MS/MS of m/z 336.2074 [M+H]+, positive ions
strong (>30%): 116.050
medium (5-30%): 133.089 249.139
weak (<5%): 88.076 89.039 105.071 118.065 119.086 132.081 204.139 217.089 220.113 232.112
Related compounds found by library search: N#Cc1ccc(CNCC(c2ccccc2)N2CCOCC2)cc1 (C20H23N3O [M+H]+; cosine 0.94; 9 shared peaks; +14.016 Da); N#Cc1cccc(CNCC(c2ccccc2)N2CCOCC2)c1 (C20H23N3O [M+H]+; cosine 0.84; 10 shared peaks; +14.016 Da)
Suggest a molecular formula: C21H25N3O
Propose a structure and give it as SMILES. Cc1cccc(C(CNCc2cccc(C#N)c2)N2CCOCC2)c1
Instrument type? Bruker timsTOF Pro 2
Which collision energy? 40 eV
CCS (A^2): 182.8
